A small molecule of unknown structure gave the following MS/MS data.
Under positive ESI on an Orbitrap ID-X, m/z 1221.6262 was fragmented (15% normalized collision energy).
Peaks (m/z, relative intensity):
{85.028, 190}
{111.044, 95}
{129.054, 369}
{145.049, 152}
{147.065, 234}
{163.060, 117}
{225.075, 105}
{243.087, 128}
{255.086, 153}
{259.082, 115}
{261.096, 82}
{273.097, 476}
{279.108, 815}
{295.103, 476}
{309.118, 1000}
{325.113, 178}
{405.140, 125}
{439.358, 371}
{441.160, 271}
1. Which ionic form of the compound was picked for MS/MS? [M+H]+
2. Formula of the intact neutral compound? C59H96O26
3. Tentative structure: CC1OC(OC2C(CO)OC(OCC3OC(OC(=O)C45CCC(C)(C)CC4C4=CCC6C7(C)CCC(OC8OCC(O)C(O)C8OC8OC(CO)C(O)C(O)C8O)C(C)(C)C7CCC6(C)C4(C)CC5)C(O)C(O)C3O)C(O)C2O)C(O)C(O)C1O
4. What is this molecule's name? Ciwujianoside A1
